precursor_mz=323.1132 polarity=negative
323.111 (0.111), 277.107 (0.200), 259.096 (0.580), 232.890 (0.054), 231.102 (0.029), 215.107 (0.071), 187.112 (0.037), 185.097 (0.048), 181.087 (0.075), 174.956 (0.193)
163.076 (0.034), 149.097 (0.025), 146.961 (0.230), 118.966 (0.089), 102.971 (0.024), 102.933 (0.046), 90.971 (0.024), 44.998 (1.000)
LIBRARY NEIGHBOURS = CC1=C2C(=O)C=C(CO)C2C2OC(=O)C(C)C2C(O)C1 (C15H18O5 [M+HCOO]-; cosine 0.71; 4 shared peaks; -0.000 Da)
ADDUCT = [M+HCOO]-
FORMULA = C15H18O5
FRAGMENTS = 277.107 C15H17O5-, 259.096 C15H15O4-, 44.998 CHO2-
CLASS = Organoheterocyclic compounds / Benzopyrans
SMILES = CC1=C2C(O)C(=O)OC(c3ccoc3)C2(C)CCC1O
NAME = dictamdiol A
INSTRUMENT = Orbitrap ID-X, MSn scans merged into one pseudo-MS2
COLLISION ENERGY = stepped or merged NCE 15/20/40/60
